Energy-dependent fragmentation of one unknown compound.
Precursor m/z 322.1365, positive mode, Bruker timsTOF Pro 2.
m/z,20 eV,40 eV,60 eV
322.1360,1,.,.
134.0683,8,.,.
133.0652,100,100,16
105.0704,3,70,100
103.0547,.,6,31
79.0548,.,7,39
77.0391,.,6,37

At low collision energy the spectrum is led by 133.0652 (C9H9O+); at high energy, 105.0704 (C8H9+) takes over.
Adduct	[M+H]+
Fragments	133.0652 C9H9O+, 105.0704 C8H9+, 103.0547 C8H7+, 77.0391 C6H5+
Formula	C16H17F2N3O2
Smiles	Cc1cc(C)cc(C(=O)NC2(c3noc(C(F)F)n3)CCC2)c1
